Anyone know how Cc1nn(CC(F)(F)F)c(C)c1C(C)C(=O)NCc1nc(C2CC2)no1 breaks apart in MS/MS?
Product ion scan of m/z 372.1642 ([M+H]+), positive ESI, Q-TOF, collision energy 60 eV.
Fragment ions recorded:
intense, > 30 %: m/z 205.095
moderate, 5–30 %: m/z 185.089 165.082 150.054 135.092 124.037 122.084 121.077
faint, ≤ 5 %: m/z 164.068 144.062 130.047 124.056 107.061 104.031 96.081 94.065 81.057 80.050
CCS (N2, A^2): 184.8
